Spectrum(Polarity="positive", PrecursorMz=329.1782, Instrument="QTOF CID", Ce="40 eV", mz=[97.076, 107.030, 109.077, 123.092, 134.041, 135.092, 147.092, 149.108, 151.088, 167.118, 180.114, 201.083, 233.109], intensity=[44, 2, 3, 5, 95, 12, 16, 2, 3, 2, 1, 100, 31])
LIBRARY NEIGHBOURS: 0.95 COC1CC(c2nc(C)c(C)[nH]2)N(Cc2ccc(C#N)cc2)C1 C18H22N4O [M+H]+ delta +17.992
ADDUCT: [M+H]+
CANDIDATE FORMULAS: C18H21FN4O (+3.0 ppm), C14H29FO5S (-3.2 ppm), C14H26F2O6 (+3.6 ppm), C15H31ClFO2P (-7.6 ppm), C13H30ClN2O3P (+8.1 ppm); 38 CHNOPSFCl formulas within 10 ppm
FORMULA: C18H21FN4O
NAME: 3-{[(2S,4R)-2-(4,5-dimethyl-1H-imidazol-2-yl)-4-methoxypyrrolidin-1-yl]methyl}-2-fluorobenzonitrile
SMILES: COC1CC(c2nc(C)c(C)[nH]2)N(Cc2cccc(C#N)c2F)C1
